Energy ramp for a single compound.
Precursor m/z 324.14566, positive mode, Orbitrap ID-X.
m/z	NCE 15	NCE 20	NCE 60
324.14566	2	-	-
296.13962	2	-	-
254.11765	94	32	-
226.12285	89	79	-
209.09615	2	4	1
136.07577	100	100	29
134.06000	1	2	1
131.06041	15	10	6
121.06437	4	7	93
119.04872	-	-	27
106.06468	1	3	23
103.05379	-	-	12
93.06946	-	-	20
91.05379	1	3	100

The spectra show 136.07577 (C8H10NO+) as the strongest signal at low energy, with 91.05379 (C7H7+) taking its place at high energy.
ADDUCT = [M+H]+
FRAGMENTS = 254.11765 C16H16NO2+; 226.12285 C15H16NO+; 136.07577 C8H10NO+; 121.06437 C8H9O+; 119.04872 C8H7O+; 106.06468 C7H8N+; 103.05379 C8H7+; 93.06946 C7H9+
FORMULA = C17H17N5O2
CLASS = Benzenoids > Benzene and substituted derivatives > Phenylacetamides
SMILES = O=C(NCCc1ccc(O)cc1)C(c1ccccc1)n1cnnn1
